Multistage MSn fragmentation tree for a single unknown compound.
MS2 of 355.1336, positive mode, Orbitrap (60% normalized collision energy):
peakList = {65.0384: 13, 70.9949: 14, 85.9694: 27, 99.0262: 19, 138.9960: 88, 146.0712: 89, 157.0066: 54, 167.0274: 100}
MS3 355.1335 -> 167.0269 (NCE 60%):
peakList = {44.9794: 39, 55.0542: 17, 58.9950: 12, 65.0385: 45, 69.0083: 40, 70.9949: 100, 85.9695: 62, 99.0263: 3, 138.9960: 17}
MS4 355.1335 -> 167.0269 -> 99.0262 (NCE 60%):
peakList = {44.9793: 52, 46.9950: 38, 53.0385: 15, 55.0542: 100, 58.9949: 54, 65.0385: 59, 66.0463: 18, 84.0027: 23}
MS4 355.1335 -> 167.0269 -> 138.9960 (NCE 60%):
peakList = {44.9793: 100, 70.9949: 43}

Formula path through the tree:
C17H19N6OS+ -(C10H12N4)-> C7H7N2OS+ -(C2H4)-> C5H3N2OS+
Adduct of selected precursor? [M+H]+
Based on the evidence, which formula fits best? C17H18N6OS
Any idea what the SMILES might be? N#Cc1ccc(N2CCN(C(=O)Nc3nc(C4CC4)cs3)CC2)nc1
Compound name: 4-(5-cyanopyridin-2-yl)-N-(4-cyclopropyl-1,3-thiazol-2-yl)piperazine-1-carboxamide
